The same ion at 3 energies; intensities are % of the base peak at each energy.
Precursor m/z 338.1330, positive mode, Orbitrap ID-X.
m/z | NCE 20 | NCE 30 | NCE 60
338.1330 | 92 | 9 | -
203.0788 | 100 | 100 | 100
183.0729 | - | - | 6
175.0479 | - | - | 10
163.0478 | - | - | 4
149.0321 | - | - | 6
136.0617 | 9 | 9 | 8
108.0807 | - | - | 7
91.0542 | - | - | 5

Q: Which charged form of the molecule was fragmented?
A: [M+H]+
Q: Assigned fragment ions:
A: 203.0788 C9H10F3N2+
Q: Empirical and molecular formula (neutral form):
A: C14H14F3N7
Q: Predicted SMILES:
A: FC(F)(F)c1nc(CNc2ncnc3nc[nH]c23)c2n1CCCC2
